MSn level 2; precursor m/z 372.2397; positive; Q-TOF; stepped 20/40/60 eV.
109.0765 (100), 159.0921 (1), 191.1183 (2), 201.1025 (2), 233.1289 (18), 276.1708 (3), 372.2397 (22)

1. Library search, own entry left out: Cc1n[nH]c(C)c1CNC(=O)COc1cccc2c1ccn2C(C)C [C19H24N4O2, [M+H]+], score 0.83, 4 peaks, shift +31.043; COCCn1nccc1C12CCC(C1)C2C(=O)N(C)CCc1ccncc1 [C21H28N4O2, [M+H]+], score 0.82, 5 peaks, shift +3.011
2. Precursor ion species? [M+H]+
3. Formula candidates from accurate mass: C12H31ClFN9O (0.0 ppm), C20H29N5O2 (+0.8 ppm), C20H37NOS2 (+2.1 ppm), C20H34FNO2S (+8.1 ppm); 29 CHNOPSFCl formulas within 10 ppm
4. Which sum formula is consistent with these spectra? C20H29N5O2
5. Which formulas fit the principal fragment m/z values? 233.1289 C13H17N2O2+, 109.0765 C6H9N2+
6. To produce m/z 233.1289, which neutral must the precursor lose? C7H13N3
7. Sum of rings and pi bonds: 9
8. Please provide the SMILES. c1nn(C)c(C)c1CN(C)C(=O)C1C2CCC1(c1ccnn1CCOC)C2
